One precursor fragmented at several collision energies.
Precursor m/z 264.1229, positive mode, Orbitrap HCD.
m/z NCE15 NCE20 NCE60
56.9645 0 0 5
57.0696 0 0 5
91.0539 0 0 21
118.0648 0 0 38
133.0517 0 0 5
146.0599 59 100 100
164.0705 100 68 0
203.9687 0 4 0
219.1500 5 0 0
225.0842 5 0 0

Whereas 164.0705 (C9H10NO2+) is the most intense fragment under gentle conditions, 146.0599 (C9H8NO+) prevails under harsh ones.
Precursor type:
[M+H]+
What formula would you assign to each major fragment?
164.0705 C9H10NO2+, 146.0599 C9H8NO+, 118.0648 C8H8N+, 91.0539 C7H7+
Best-fit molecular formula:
C14H17NO4
Give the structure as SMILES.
CC(C)(C)OC(=O)N1CCc2cccc(C(=O)O)c21
